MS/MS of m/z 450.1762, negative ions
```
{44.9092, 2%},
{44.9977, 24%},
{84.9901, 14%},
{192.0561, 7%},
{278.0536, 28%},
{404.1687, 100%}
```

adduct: [M+HCOO]-
formula: C20H22F3N5O
fragments: 404.1687 C20H21F3N5O-, 192.0561 C12H6N3-, 84.9901 CF3O-
rdbe: 11
class: Organoheterocyclic compounds > Azoles > Imidazoles
smiles: CN1CCC(CNc2ccc3ncc(-c4cccc(OC(F)(F)F)c4)n3n2)CC1
instrument: Orbitrap ID-X
collision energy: NCE 15/20/60 merged
